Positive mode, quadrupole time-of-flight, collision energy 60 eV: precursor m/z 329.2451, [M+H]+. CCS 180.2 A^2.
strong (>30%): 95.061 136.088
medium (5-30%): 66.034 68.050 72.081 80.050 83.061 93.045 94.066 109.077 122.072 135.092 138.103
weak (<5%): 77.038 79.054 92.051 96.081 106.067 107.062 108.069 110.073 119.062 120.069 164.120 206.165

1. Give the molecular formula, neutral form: C18H28N6
2. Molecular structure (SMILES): CCN1CCCC(CN(C)c2cc(C)ncn2)C1c1cnn(C)c1
3. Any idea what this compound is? N-{[(2R,3S)-1-ethyl-2-(1-methyl-1H-pyrazol-4-yl)piperidin-3-yl]methyl}-N,6-dimethylpyrimidin-4-amine
